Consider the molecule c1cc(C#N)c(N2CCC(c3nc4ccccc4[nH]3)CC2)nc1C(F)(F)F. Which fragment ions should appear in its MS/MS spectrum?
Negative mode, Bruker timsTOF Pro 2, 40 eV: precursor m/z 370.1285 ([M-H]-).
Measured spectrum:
116.025 4 C6H2N3-
156.069 3
157.076 2 C10H9N2-
171.093 23 C11H11N2-
186.029 100 C7H3F3N3-
212.045 9 C9H5F3N3-
343.119 3 C18H14F3N4-
370.130 5 C19H15F3N5-
CCS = 188.4
